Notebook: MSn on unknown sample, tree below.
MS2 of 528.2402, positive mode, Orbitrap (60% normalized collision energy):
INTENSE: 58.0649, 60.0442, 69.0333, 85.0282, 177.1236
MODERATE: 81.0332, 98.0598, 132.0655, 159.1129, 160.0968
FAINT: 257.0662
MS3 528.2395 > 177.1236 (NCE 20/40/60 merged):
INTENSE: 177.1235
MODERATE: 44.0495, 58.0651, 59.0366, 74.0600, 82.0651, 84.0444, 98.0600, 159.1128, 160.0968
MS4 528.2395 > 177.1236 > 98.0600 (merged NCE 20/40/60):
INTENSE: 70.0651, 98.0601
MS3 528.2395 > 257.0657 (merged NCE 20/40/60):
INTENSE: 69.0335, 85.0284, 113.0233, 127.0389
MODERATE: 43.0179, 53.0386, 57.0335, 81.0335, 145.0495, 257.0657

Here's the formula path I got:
C20H38N3O13+ -(C13H21NO10)-> C7H17N2O3+ -(C2H9NO2)-> C5H8NO+
C20H38N3O13+ -(C9H25N3O6)-> C11H13O7+
Question: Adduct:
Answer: [M+H]+
Question: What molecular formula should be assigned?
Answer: C20H37N3O13
Question: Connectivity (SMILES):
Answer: CNC1CC(N)C(O)C(OC2OC(CO)C(O)C3OC4(OC(C(N)CO)C(O)C(O)C4O)OC23)C1O
Question: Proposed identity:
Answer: hygromycin b
Question: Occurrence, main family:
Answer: Streptomycetaceae
